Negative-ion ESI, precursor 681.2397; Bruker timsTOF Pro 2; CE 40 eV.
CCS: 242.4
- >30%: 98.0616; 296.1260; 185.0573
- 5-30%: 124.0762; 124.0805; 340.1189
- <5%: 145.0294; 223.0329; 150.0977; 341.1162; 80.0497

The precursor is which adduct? [2M-H]-. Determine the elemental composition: C17H18F3NO3. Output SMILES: O=C(O)C1(C(=O)N2CCC(c3ccccc3C(F)(F)F)C2)CCC1.
